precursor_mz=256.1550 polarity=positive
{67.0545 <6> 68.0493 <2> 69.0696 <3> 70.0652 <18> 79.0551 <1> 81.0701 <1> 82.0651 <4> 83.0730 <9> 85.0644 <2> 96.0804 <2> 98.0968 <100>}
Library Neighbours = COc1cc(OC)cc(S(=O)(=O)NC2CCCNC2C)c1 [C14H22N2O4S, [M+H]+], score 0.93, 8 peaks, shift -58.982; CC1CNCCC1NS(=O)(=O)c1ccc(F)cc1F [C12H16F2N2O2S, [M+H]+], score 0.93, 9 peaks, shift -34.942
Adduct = [M+H]+
Formula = C13H21NO4
Fragments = 98.0968 C6H12N+; 83.0730 C5H9N+; 70.0652 C4H8N+
Smiles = CC1CCCN(C(=O)C2CCCOC2)C1C(=O)O
Instrument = Bruker timsTOF Pro 2
Collision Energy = 60 eV
Ccs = 152.9
